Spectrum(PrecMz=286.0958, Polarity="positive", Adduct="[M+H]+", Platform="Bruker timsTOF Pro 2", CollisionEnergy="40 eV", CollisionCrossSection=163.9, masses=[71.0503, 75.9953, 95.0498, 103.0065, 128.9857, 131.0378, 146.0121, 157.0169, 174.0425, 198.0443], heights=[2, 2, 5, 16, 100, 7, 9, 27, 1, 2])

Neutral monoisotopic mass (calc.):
285.0880
Main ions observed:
157.0169 C6H6ClN2O+, 128.9857 C4H2ClN2O+, 103.0065 C3H4ClN2+
Which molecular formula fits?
C12H16ClN3O3
What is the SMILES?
C(=O)(O)CC1(NC(=O)c2c(Cl)cnn2CC)CCC1
Identify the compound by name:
2-[1-(4-chloro-1-ethyl-1H-pyrazole-5-amido)cyclobutyl]acetic acid
